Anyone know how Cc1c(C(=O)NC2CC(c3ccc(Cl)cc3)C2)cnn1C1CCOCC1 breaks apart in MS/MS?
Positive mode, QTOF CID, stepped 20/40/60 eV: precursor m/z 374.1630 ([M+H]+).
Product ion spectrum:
**+++ above 30% of base peak** 129.0705 [C10H9+] 130.0783 [C10H10+] 165.0471 [C10H10Cl+] 374.1638 [C20H25ClN3O2+]
**++ 5-30%** 109.0405 [C5H5N2O+] 115.0549 [C9H7+] 125.0163 [C7H6Cl+] 128.0630 [C10H8+] 193.0975 [C10H13N2O2+] 290.1062 [C15H17ClN3O+] 302.1065 [C16H17ClN3O+]
**+ below 5%** 67.0543 [C5H7+] 83.0609 [C4H7N2+] 121.0403 [C6H5N2O+] 126.0665 [C5H8N3O+] 127.0555 [C10H7+] 210.1242 [C10H16N3O2+]
CCS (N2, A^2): 205.5
